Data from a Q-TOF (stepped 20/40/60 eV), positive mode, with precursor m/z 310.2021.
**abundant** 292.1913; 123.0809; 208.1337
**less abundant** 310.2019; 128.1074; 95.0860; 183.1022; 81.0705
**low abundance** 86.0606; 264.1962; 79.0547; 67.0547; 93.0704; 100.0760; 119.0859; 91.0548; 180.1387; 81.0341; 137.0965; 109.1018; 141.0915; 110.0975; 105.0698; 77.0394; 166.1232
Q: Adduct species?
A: [M+H]+
Q: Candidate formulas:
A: C14H28FNO5 (-1.1 ppm), C18H23N5 (-1.7 ppm), C17H27NO4 (+2.6 ppm), C18H28FNS (+7.0 ppm); 14 CHNOPSFCl formulas within 10 ppm
Q: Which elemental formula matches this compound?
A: C17H27NO4
Q: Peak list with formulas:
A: 292.1913 C17H26NO3+; 208.1337 C12H18NO2+; 183.1022 C10H15O3+; 128.1074 C7H14NO+; 123.0809 C8H11O+; 95.0860 C7H11+; 86.0606 C4H8NO+; 81.0705 C6H9+
Q: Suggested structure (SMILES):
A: O=C(O)CC1(CC(=O)N2CCOCC3(CC3)C2)CCCCC1
